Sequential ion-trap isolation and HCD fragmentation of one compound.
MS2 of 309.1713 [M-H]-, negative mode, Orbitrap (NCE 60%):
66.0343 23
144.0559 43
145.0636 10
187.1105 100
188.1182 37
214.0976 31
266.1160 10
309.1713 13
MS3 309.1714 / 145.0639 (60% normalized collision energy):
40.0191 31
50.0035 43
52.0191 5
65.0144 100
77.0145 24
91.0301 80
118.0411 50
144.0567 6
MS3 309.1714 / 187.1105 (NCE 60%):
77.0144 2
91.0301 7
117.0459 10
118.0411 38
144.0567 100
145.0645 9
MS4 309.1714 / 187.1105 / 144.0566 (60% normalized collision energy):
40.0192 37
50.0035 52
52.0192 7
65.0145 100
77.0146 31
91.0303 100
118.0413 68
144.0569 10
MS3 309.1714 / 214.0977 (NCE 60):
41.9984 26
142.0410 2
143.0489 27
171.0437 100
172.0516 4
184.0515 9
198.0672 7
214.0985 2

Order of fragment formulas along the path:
C18H21N4O-, minus C10H14NO gives C8H7N3-
C18H21N4O-, minus C7H8NO gives C11H13N3-, minus C3H7 gives C8H6N3-
C18H21N4O-, minus C6H9N gives C12H12N3O-
1. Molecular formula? C18H22N4O
2. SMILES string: CC(C)Cc1nc2ccc(NC(=O)C(C)n3cccc3)cc2[nH]1
